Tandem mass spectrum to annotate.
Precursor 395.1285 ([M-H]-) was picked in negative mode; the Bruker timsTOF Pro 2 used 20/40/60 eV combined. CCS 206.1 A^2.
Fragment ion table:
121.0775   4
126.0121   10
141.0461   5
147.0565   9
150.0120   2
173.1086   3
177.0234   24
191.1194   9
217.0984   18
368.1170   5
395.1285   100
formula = C21H21ClN4O2
smiles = CCCC(=O)Nc1cccc(NC(=O)c2cnn(-c3ccccc3Cl)c2)c1C
